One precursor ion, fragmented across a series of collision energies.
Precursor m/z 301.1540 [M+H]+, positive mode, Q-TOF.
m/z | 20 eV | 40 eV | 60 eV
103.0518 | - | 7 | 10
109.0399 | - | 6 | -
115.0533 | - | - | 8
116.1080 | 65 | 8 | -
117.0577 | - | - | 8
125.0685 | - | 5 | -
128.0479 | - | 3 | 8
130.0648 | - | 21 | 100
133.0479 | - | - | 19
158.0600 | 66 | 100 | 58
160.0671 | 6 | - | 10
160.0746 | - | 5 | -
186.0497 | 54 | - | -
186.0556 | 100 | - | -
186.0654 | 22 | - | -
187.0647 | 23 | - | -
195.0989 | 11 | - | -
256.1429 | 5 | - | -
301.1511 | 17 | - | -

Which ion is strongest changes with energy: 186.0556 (C11H8NO2+) at the low end, 130.0648 (C9H8N+) at the high end.
{"fragments": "187.0647 C11H9NO2+; 186.0556 C11H8NO2+; 158.0600 C10H8NO+; 130.0648 C9H8N+; 116.1080 C6H14NO+", "formula": "C17H20N2O3", "smiles": "CN(CC1CC(O)C1)C(=O)Cc1cc2ccccc2[nH]c1=O"}
